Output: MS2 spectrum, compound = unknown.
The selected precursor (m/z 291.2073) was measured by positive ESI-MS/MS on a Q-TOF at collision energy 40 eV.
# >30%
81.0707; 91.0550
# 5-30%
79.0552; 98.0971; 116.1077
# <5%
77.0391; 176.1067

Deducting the [M+H]+ adduct from the precursor gives 291.2073 - 1.0073 = 290.2000 Da.
Candidates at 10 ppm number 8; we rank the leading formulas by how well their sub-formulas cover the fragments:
C17H26N2O2 +2.1 ppm, 100%
C10H23FN8O +7.4 ppm, 99%
C14H27FN2O3 -1.9 ppm, 98%
C10H26N8S -0.3 ppm, 54%
C14H30N2O2S -9.6 ppm, 51%
Parsimony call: C17H26N2O2 (+2.1 ppm, RDBE 6) beats C10H23FN8O, which covers the fragments equally but needs more heteroatom kinds.
Major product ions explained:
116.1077 C6H14NO+, loss of C11H13NO
98.0971 C6H12N+, loss of C11H15NO2
91.0550 C7H7+, loss of C10H20N2O2; benzyl/tropylium
81.0707 C6H9+, loss of C11H18N2O2
79.0552 C6H7+, loss of C11H20N2O2
Fragment-to-structure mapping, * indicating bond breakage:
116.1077 *NCC1CCC(O)C1
98.0971 *NCC1CCC(*)C1
91.0550 *C(*)c1ccccc1
81.0707 *CC1CCC(*)C1
Name: 3-[(3-hydroxycyclopentyl)methyl]-1-(2-phenylbutyl)urea; Formula: C17H26N2O2; SMILES: CCC(CNC(=O)NCC1CCC(O)C1)c1ccccc1
